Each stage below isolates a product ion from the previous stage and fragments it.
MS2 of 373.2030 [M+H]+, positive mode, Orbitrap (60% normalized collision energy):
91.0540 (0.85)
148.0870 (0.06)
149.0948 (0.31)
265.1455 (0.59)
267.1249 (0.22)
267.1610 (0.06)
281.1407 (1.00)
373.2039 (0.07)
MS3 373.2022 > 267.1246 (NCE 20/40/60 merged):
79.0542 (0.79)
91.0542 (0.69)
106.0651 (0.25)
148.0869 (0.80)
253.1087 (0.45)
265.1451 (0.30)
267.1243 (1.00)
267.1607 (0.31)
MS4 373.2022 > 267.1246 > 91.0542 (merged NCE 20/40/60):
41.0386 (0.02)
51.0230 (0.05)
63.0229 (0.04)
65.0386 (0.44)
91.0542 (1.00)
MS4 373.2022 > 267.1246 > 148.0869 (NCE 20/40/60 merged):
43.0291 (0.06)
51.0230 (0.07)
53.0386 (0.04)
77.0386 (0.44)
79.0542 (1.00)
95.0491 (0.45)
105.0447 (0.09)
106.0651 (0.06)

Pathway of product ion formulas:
C23H25N4O+ -(C8H10)-> C15H15N4O+ -(C8H8N4O)-> C7H7+
C23H25N4O+ -(C8H10)-> C15H15N4O+ -(C7H5NO)-> C8H10N3+
FORMULA	C23H24N4O
SMILES	c1ccc(CNc2nc(N3CCOc4ccccc43)nc3c2CCCC3)cc1
